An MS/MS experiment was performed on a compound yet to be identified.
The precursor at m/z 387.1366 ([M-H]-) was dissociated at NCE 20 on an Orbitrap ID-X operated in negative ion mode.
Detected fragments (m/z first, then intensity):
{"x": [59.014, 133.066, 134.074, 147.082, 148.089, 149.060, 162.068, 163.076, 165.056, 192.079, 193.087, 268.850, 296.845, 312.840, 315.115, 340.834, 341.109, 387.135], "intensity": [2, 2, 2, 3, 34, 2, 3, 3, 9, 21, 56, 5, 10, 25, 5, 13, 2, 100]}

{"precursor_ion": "C22H24ClO4-", "diagnostic_ions": "59.014 = acetate or sugar cross-ring ion", "formula": "C22H25ClO4", "groups": "carboxylic acid; benzene ring; aryl chloride", "smiles": "C(Oc1ccc(CCC(=O)O)c(C)c1C)c1cc(Cl)cc2c1OC(C)(C)C2"}
